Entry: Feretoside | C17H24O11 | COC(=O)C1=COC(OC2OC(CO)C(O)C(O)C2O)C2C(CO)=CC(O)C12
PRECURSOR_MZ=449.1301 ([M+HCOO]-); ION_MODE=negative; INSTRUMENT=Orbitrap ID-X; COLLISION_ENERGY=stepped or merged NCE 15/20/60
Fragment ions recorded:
strong (>30%): 241.0707
medium (5-30%): 101.0238 44.9977 139.0393
weak (<5%): 403.1238 449.1292 99.0446 68.9976
